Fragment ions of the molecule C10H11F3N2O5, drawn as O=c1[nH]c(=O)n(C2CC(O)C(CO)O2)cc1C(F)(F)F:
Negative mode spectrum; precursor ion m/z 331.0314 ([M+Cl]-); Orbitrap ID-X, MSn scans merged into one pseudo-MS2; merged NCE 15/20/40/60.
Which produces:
BEGIN PEAKS
41.9983 / 633 = CNO-
116.0316 / 26
134.0609 / 26
159.0010 / 275 = C5HF2N2O2-
179.0070 / 1000
180.0274 / 42
252.0480 / 54 = C9H9F3NO4-
295.0534 / 380 = C10H10F3N2O5-
END PEAKS
